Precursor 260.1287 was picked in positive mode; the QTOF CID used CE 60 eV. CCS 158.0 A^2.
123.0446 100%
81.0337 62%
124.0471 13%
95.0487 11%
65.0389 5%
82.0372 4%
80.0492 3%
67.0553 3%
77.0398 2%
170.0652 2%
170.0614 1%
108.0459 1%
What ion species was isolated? [M+H]+
Anyone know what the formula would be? C15H17NO3
Peaks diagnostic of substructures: 77.0398 = phenyl
Canonical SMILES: CCOc1ccccc1NC(=O)c1cc(C)oc1C
